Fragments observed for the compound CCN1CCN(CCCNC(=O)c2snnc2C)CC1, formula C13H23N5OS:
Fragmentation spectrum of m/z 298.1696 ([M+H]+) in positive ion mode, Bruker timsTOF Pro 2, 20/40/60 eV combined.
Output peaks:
- Tall (> 30 %): 98.990 127.123 155.155 156.048
- Medium (5–30 %): 70.065 70.995 84.081 101.042 112.100 125.108 128.017 139.124 153.139 198.160 270.163 298.171
Ion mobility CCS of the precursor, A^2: 171.7
